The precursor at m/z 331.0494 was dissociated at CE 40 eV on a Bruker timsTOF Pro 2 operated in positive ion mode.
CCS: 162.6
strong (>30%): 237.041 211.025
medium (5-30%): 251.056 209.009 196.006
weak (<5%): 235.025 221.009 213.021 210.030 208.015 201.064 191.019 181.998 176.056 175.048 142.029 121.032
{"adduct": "[M+H]+", "formula": "C11H14ClF3N2O2S", "name": "3-chloro-N-(1-methanesulfonylpropan-2-yl)-N-methyl-5-(trifluoromethyl)pyridin-2-amine", "smiles": "CC(CS(C)(=O)=O)N(C)c1ncc(C(F)(F)F)cc1Cl"}
